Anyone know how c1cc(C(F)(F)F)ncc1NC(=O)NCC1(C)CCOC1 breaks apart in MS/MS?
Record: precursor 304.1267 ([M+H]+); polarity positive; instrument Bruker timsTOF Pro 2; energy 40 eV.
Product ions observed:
intense	143.0425	163.0489 [C6H6F3N2+]	169.0214	189.0278 [C7H4F3N2O+]
faint	81.0703 [C6H9+]	99.0809 [C6H11O+]	187.0330
CCS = 165.7
